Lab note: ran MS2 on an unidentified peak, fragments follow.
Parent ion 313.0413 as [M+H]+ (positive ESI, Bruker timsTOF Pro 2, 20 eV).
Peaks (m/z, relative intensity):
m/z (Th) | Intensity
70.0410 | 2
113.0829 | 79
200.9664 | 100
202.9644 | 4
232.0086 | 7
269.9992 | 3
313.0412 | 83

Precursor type [M+H]+; M(neutral) = 313.0413 - 1.0073 = 312.0340 Da.
Elemental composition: C10H13BrN6O, +1.9 ppm, RDBE 7.
Observed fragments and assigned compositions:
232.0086 C7H11BrN3O+, loss of C3H3N3
200.9664 C6H6BrN2O+, loss of C4H8N4
113.0829 C4H9N4+, loss of C6H5BrN2O
Pieces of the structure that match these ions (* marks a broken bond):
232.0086 *N(C)C(=O)c1[nH]nc(CC)c1Br
200.9664 *C(=O)c1[nH]nc(CC)c1Br
113.0829 *N(C)Cc1nnc[nH]1
Our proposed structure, CCc1n[nH]c(C(=O)N(C)Cc2nnc[nH]2)c1Br, matches the formula C10H13BrN6O.
